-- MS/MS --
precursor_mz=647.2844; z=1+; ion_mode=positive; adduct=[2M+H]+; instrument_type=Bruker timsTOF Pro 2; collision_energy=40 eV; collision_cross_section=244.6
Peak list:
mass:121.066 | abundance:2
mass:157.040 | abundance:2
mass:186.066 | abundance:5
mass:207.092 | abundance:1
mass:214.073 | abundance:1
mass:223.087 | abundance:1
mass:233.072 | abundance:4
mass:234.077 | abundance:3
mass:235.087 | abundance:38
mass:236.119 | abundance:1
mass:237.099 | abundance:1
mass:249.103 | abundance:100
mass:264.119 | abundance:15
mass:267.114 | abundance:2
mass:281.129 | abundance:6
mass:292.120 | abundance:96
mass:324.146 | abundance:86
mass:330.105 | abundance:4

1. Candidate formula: C17H17N5O2
2. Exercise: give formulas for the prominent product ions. 324.146 C17H18N5O2+, 292.120 C16H14N5O+
3. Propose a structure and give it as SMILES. COC(C(=O)Nc1cccc(-c2nnnn2C)c1)c1ccccc1
